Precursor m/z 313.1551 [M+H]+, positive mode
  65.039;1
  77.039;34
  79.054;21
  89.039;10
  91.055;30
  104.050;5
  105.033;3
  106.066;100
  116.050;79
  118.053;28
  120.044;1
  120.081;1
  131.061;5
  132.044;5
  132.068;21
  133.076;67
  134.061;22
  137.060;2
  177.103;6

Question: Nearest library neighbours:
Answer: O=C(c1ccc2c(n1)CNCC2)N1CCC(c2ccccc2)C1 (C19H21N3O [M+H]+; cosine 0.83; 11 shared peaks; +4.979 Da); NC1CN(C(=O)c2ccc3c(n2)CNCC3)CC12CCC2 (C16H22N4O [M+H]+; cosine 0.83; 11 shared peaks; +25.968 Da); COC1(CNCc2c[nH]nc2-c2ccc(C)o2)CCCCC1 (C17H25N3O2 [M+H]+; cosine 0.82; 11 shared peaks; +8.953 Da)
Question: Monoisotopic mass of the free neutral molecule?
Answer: 312.1474
Question: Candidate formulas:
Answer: C18H20N2O3 (+1.4 ppm), C13H23F3N2OS (-1.6 ppm), C13H21ClN6O (+4.1 ppm), C12H21N6O2P (+4.7 ppm), C9H25N6O2PS (-6.1 ppm); 37 CHNOPSFCl formulas within 10 ppm
Question: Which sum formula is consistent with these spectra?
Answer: C18H20N2O3
Question: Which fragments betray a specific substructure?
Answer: 91.055 = benzyl/tropylium, 77.039 = phenyl
Question: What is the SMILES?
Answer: CNc1ccccc1C(=O)N1CCOc2cc(OC)ccc2C1
Question: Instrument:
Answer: Bruker timsTOF Pro 2
Question: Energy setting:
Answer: 60 eV
Question: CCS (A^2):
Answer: 167.0
